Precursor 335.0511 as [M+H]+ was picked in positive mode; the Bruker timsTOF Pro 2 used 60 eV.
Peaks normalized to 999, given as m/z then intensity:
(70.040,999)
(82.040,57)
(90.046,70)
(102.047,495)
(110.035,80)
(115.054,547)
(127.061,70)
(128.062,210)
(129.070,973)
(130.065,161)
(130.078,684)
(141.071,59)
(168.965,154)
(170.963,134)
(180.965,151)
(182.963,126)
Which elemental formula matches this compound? C14H15BrN4O
Canonical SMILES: N(C(=O)Cn1cncn1)C1(c2cccc(Br)c2)CCC1
Name: N-[1-(3-bromophenyl)cyclobutyl]-2-(1H-1,2,4-triazol-1-yl)acetamide
